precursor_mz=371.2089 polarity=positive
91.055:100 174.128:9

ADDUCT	[M+H]+
NEUTRAL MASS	370.2005
CANDIDATE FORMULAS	C18H31N2O4P (-1.4 ppm), C19H31ClN2O3 (-1.9 ppm), C20H26N4O3 (+3.1 ppm); 54 CHNOPSFCl formulas within 10 ppm
FORMULA	C20H26N4O3
FRAGMENTS	174.128 C12H16N+, 91.055 C7H7+
NAME	4-(1-benzylpiperidine-2-carbonyl)-2-(5-methyl-1,2,4-oxadiazol-3-yl)morpholine
SMILES	C(c1ccccc1)N1CCCCC1C(=O)N1CCOC(c2noc(C)n2)C1
INSTRUMENT	Bruker timsTOF Pro 2
COLLISION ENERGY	60 eV
CCS	188.0
